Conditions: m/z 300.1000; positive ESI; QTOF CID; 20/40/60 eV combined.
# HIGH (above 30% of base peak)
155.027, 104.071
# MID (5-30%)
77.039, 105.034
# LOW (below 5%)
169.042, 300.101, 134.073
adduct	[M+H]+
neutral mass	299.0924
fragments	155.027 C8H8ClO+; 105.034 C7H5O+; 104.071 C4H10NO2+; 77.039 C6H5+
diagnostic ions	77.039 = phenyl
formula	C14H18ClNO4
groups	carboxylic acid, amide, methoxy, benzene ring, aryl chloride
smiles	COc1ccc(CCC(=O)N(C)C(C)C(=O)O)cc1Cl
